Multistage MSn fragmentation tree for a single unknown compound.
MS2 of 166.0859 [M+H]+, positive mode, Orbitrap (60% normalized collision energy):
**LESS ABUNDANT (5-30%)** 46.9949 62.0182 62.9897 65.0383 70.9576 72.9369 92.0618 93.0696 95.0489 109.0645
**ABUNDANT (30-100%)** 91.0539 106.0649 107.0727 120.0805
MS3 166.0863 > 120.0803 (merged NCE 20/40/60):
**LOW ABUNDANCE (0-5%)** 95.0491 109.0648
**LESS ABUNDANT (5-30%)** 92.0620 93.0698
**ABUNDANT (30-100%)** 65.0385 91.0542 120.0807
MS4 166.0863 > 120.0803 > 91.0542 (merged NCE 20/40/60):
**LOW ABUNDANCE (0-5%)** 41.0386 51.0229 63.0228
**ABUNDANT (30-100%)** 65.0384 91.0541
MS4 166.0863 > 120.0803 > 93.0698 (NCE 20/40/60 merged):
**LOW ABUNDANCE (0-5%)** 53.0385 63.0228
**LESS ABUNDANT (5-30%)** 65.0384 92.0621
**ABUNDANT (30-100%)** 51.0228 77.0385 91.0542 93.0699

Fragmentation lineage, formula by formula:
C9H12NO2+ -(CH2O2)-> C8H10N+ -(CH3N)-> C7H7+
C9H12NO2+ -(CH2O2)-> C8H10N+ -(CHN)-> C7H9+
FORMULA: C9H11NO2
NAME: p-Tolylamino-acetic acid
SMILES: Cc1ccc(NCC(=O)O)cc1
